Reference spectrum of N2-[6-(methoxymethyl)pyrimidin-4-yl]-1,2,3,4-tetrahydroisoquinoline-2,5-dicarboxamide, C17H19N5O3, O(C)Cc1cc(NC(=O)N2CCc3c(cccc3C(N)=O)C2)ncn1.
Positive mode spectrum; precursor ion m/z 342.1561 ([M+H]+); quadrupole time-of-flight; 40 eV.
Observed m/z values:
166.061|999(C7H8N3O2+) 117.070|757(C9H9+) 107.024|299(C5H3N2O+) 203.081|212(C11H11N2O2+) 160.076|192(C10H10NO+) 134.035|150(C6H4N3O+) 143.049|148(C10H7O+) 115.054|118(C9H7+) 177.102|61(C10H13N2O+) 141.066|59 132.081|45(C9H10N+) 186.055|34(C11H8NO2+)
Ion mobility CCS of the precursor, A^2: 188.1
